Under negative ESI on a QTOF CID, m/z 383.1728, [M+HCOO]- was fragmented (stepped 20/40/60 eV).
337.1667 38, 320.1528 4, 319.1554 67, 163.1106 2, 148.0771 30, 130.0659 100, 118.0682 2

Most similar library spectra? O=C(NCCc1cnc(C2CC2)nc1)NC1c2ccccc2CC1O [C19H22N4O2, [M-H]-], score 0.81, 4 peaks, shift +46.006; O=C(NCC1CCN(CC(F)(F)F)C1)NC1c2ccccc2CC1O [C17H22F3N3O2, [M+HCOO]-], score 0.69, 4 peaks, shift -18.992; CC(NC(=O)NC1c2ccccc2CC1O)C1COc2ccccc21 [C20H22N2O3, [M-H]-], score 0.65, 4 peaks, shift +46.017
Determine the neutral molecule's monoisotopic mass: 338.1743
Formula: C19H22N4O2
Which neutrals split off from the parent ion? CH2O2 (formic acid from the adduct) to 337.1667
Tentative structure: C1CN(c2ccccn2)CC1NC(=O)NC1c2ccccc2CC1O
Compound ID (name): 3-[(1S,2R)-2-hydroxy-2,3-dihydro-1H-inden-1-yl]-1-[1-(pyridin-2-yl)pyrrolidin-3-yl]urea
